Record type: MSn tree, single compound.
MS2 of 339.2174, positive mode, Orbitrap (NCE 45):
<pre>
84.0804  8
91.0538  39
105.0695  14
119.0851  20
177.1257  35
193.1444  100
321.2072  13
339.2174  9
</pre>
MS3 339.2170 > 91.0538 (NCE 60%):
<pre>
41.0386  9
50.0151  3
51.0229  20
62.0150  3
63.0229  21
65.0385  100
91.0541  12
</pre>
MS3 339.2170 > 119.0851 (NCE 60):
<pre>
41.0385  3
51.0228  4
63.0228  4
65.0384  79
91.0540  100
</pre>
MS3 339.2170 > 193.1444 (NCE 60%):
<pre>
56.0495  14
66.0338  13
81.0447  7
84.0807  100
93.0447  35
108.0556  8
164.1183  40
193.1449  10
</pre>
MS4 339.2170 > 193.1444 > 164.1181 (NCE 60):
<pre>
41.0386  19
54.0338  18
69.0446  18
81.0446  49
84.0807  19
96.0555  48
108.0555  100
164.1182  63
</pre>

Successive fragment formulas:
C20H27N4O+ -(C13H20N4O)-> C7H7+
C20H27N4O+ -(C11H16N4O)-> C9H11+
C20H27N4O+ -(C10H10O)-> C10H17N4+ -(CH3N)-> C9H14N3+
Adduct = [M+H]+
Formula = C20H26N4O
Smiles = CCC(C(=O)NCc1nccc(N2CCCCC2)n1)c1ccccc1
